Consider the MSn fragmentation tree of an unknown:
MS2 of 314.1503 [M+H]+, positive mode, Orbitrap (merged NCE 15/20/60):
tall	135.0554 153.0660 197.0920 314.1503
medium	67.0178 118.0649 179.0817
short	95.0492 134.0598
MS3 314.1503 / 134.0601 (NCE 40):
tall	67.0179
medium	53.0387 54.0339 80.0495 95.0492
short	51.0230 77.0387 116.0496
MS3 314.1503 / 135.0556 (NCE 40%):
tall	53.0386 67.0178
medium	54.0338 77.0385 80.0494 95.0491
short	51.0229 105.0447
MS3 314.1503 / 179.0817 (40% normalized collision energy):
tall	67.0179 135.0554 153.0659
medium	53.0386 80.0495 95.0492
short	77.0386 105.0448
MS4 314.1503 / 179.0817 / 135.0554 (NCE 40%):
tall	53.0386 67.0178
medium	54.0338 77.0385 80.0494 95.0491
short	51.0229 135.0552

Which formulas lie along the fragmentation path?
C17H20N3O3+, minus C9H12N2O2 gives C8H8NO+
C17H20N3O3+, minus C10H13NO2 gives C7H7N2O+
C17H20N3O3+, minus C8H9NO gives C9H11N2O2+, minus C2H4O gives C7H7N2O+
Question: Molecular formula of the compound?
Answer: C17H19N3O3
Question: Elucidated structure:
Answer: CC1Cc2c(C(=O)N3Cc4ccccc4CO3)n[nH]c2C(C)O1
